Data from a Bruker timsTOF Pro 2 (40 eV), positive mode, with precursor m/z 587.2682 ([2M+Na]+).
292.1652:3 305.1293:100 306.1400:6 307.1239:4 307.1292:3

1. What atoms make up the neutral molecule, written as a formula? C14H22N2O2S
